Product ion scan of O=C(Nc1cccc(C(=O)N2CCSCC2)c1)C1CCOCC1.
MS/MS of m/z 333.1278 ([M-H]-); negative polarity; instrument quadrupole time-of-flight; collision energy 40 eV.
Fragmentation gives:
83.051: 2 "C5H7O-"
92.051: 5 "C6H6N-"
111.045: 8 "C6H7O2-"
134.062: 9 "C8H8NO-"
161.072: 100 "C9H9N2O-"
187.051: 9 "C10H7N2O2-"
204.103: 4 "C12H14NO2-"
221.076: 78 "C11H13N2OS-"
273.126: 28 "C15H17N2O3-"
333.129: 54 "C17H21N2O3S-"
CCS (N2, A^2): 184.5
